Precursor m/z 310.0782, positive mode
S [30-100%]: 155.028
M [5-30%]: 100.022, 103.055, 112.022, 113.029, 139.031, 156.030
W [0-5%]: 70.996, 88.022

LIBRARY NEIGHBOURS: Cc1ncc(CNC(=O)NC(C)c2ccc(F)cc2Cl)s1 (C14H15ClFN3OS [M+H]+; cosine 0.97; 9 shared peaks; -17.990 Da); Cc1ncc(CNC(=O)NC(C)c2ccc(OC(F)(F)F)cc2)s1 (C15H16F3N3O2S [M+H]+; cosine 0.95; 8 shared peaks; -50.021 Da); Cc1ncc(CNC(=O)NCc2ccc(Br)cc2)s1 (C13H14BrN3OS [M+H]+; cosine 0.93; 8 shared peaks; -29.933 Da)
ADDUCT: [M+H]+
CANDIDATE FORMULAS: C14H16ClN3OS (+2.1 ppm), C10H6F3N9 (+3.6 ppm), C19H13ClFN (-3.7 ppm), C11H14ClF2N3O3 (+5.7 ppm); 62 CHNOPSFCl formulas within 10 ppm
FORMULA: C14H16ClN3OS
PRECURSOR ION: C14H17ClN3OS+
SMILES: Cc1ncc(CNC(=O)NC(C)c2ccc(Cl)cc2)s1
INSTRUMENT: Bruker timsTOF Pro 2
COLLISION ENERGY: 40 eV
CCS: 169.3
